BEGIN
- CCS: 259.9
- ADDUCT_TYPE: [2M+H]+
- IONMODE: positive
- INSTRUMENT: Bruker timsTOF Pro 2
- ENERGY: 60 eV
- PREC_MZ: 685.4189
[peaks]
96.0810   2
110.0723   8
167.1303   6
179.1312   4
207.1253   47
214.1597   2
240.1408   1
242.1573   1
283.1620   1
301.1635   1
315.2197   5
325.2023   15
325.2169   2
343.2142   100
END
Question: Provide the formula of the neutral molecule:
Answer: C19H26N4O2
Question: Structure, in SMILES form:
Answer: CC(C)c1cccc(OCC(=O)N2CCC(c3nncn3C)CC2)c1
